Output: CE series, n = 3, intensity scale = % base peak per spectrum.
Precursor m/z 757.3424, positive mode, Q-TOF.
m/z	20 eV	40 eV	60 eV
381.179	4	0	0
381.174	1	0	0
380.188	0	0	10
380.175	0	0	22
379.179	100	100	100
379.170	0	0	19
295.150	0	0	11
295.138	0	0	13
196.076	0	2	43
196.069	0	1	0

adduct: [2M+H]+
fragments: 196.076 C13H10NO+
formula: C21H22N4O3
name: 2-cyclopropyl-4-[(2R,4S)-4-methoxy-2-(5-methyl-1,3,4-oxadiazol-2-yl)pyrrolidine-1-carbonyl]quinoline
smiles: COC1CC(c2nnc(C)o2)N(C(=O)c2cc(C3CC3)nc3ccccc23)C1
